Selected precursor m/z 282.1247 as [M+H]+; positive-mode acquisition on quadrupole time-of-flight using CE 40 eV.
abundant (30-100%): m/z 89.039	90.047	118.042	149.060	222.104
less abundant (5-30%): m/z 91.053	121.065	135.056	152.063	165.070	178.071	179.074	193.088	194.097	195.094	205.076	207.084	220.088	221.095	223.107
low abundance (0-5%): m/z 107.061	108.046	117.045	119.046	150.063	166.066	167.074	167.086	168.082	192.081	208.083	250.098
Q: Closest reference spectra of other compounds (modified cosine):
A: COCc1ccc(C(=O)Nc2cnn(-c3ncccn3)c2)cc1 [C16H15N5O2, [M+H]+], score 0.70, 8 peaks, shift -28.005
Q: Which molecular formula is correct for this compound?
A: C16H15N3O2
Q: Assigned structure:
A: COCc1ccc(C(=O)Nc2cccc3cn[nH]c23)cc1
